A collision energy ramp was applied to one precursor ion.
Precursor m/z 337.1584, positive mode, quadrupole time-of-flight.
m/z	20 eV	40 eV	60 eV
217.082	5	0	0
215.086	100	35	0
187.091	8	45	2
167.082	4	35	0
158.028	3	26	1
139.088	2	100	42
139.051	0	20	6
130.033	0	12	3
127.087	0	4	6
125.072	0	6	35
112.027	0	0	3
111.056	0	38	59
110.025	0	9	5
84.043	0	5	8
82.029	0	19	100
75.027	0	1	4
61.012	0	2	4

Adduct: [M+H]+
Formula: C17H24N2O3S
Smiles: CSCCC1NC(=O)N(CCCOc2cc(C)ccc2C)C1=O
Name: 3-[3-(2,5-dimethylphenoxy)propyl]-5-[2-(methylsulfanyl)ethyl]imidazolidine-2,4-dione
